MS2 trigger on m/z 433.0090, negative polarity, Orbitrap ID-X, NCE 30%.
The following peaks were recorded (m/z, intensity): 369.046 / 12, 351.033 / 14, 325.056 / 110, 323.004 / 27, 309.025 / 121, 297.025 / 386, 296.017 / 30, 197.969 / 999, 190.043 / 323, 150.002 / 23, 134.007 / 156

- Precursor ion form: [M-H]-
- Formulas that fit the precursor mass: C19H15ClN2O4S2 (+0.2 ppm), C17H20ClO5PS2 (-3.6 ppm), C14H9F3N4O7S (+4.3 ppm); 184 CHNOPSFCl formulas within 5 ppm
- From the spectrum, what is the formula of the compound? C19H15ClN2O4S2
- What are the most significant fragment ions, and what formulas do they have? 197.969 C7H4NO2S2-; 190.043 C11H9ClN-; 134.007 C7H4NS-
- What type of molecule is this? Organoheterocyclic compounds / Benzothiazoles
- Output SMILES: O=C(O)CCCc1cc2cc(Cl)ccc2n1S(=O)(=O)c1ccc2ncsc2c1
- State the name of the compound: Lanifibranor
